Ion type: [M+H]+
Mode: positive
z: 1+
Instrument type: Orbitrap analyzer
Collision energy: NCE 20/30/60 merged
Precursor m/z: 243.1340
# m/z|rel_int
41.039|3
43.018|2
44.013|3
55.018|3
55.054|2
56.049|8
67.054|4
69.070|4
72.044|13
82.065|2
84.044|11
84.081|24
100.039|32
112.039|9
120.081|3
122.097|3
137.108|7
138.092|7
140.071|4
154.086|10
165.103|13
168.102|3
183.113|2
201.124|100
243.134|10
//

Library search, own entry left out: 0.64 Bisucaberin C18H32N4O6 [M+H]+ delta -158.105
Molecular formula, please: C11H18N2O4
Which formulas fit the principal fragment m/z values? 201.124 C9H17N2O3+, 165.103 C9H13N2O+, 154.086 C8H12NO2+, 112.039 C5H6NO2+, 100.039 C4H6NO2+, 84.081 C5H10N+, 84.044 C4H6NO+, 72.044 C3H6NO+
Rings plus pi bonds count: 4
